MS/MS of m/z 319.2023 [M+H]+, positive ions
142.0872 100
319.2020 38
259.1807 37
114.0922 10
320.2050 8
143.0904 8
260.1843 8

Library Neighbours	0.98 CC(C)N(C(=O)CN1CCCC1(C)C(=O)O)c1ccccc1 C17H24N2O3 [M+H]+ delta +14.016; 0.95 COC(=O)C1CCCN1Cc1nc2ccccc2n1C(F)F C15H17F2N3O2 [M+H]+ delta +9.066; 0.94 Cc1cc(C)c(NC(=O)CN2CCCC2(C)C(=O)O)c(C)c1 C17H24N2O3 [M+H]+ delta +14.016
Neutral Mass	318.1943
Candidate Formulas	C18H26N2O3 (+2.1 ppm), C13H27ClN6O (+4.8 ppm), C16H23FN6 (-5.7 ppm), C18H29ClF2 (+7.7 ppm); 17 CHNOPSFCl formulas within 10 ppm
Formula	C18H26N2O3
Precursor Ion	C18H27N2O3+
Smiles	c1ccc(C)c(NC(=O)CN2CCCC2C(=O)OC)c1C(C)C
Instrument	Bruker timsTOF Pro 2
Collision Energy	20 eV
Ccs	178.1
